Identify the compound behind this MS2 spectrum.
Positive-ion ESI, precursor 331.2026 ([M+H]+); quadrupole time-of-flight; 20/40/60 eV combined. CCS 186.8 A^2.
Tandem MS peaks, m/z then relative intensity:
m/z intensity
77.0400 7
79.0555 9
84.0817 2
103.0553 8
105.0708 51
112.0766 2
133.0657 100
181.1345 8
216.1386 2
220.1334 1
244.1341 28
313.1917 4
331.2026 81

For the [M+H]+ case the neutral comes to 331.2026 - 1.0073 = 330.1953 Da.
The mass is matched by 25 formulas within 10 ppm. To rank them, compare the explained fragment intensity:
C19H26N2O3 +3.0 ppm, 100%
C13H27N6O2P +6.1 ppm, 100%
C12H23FN8O2 +7.6 ppm, 100%
C12H26N8OS +0.9 ppm, 99%
Coverage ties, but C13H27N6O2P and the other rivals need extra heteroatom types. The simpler C19H26N2O3 is right (+3.0 ppm; RDBE 8).
Working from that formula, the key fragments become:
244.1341 C15H18NO2+, loss of C4H9NO
181.1345 C10H17N2O+, loss of C9H10O2
133.0657 C9H9O+, loss of C10H18N2O2
105.0708 C8H9+, loss of C11H18N2O3
103.0553 C8H7+, loss of C11H20N2O3
79.0555 C6H7+, loss of C13H20N2O3
77.0400 C6H5+, loss of C13H22N2O3; phenyl
Thus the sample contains 1-(3,5-dimethylbenzoyl)-N-[(1s,3s)-3-hydroxycyclobutyl]piperidine-3-carboxamide (C19H26N2O3), drawn as Cc1cc(C)cc(C(=O)N2CCCC(C(=O)NC3CC(O)C3)C2)c1.
